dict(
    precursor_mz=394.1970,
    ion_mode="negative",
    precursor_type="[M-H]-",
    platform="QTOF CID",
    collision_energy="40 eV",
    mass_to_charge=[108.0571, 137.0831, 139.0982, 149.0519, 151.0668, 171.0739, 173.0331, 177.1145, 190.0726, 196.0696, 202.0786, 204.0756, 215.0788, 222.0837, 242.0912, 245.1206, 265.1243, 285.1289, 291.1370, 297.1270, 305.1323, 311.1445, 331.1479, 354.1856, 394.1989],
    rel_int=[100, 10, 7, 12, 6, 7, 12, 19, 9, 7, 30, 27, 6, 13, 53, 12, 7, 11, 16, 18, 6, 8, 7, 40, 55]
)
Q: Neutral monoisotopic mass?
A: 395.2045
Q: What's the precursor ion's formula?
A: C18H23F3N7-
Q: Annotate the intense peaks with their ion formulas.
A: 354.1856 C18H21FN7-, 297.1270 C15H14FN6-, 242.0912 C11H11F3N3-, 222.0837 C11H10F2N3-, 204.0756 C8H9F3N3-, 202.0786 C11H9FN3-, 177.1145 C9H13N4-, 108.0571 C5H6N3-
Q: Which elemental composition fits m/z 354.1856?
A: C18H21FN7-
Q: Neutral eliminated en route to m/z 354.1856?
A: F2H2
Q: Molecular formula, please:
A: C18H24F3N7
Q: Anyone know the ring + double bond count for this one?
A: 9
Q: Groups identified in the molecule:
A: tertiary amine; aniline nitrogen; pyrrolidine; trifluoromethyl
Q: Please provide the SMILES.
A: Cc1nnc(C2CN(C)CC23CN(c2nnc(C(C)C)cc2C(F)(F)F)C3)[nH]1
